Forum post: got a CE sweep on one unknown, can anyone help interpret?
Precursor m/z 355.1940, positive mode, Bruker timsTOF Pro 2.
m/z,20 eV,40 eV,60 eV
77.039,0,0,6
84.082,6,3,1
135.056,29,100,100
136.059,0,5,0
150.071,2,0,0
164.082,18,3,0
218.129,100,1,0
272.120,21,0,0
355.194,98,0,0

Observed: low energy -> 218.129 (C12H16N3O+) base peak; high energy -> 135.056 (C7H7N2O+) base peak.
Question: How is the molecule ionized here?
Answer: [M+H]+
Question: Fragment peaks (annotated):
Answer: 218.129 C12H16N3O+; 164.082 C8H10N3O+; 135.056 C7H7N2O+
Question: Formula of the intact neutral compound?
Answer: C20H23FN4O
Question: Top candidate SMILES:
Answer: N1(C2CCN(C(=O)c3n[nH]c4c3CCC4)CC2)CCc2cc(F)ccc21
